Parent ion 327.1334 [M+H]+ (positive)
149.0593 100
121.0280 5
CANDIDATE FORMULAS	C14H22F3O3P (+0.8 ppm), C18H18N2O4 (-1.6 ppm), C11H18N8O2S (-3.7 ppm), C17H21F2O2P (+4.3 ppm); 27 CHNOPSFCl formulas within 5 ppm
FORMULA	C18H18N2O4
PRECURSOR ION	C18H19N2O4+
FRAGMENTS	149.0593 C9H9O2+; 121.0280 C7H5O2+
RDBE	11
SMILES	CCOc1ccc(C(=O)NN2C(=O)C3C4C=CC(C4)C3C2=O)cc1
INSTRUMENT	Orbitrap ID-X
COLLISION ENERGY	NCE 20%
